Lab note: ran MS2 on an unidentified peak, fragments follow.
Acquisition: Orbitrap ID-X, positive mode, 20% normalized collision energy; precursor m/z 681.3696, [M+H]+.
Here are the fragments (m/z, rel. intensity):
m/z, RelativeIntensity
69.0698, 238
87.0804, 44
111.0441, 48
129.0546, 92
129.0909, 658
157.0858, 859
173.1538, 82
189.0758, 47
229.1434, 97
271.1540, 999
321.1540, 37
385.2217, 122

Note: [M+H]+ assumed; M = 681.3696 - 1.0073 = 680.3623 Da.
310 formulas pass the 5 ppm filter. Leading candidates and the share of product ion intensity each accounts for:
C28H53ClN8O9 -0.1 ppm, 100%
C27H53N8O10P +0.1 ppm, 100%
C35H59Cl2FO7 +0.2 ppm, 100%
C32H47F3N8O5 +0.3 ppm, 100%
C32H56O15 +0.6 ppm, 100%
Fragment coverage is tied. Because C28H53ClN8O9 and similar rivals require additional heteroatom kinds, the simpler C32H56O15 is chosen (+0.6 ppm; RDBE 5).
Fragments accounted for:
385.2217 C20H33O7+, loss of C12H24O8
271.1540 C14H23O5+, loss of C18H34O10
229.1434 C12H21O4+, loss of C20H36O11
157.0858 C8H13O3+, loss of C24H44O12
129.0909 C7H13O2+, loss of C25H44O13
129.0546 C6H9O3+, loss of C26H48O12
69.0698 C5H9+, loss of C27H48O15
Give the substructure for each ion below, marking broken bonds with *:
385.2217 *C(=O)C(OC(=O)C(OC(=O)C(OC(C)=O)C(C)CC)C(C)CC)C(C)CC
271.1540 *C(=O)C(OC(=O)C(OC(C)=O)C(C)CC)C(C)CC
157.0858 *C(=O)C(OC(C)=O)C(C)CC
129.0909 *C(OC(C)=O)C(C)CC
What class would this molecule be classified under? Organic acids and derivatives > Peptidomimetics > Depsipeptides
This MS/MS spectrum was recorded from CCC(C)C(OC(C)=O)C(=O)OC(C(=O)OC(C(=O)OC(C(=O)OCC(O)C(O)C(O)C(O)CO)C(C)CC)C(C)CC)C(C)CC, which has the formula C32H56O15.
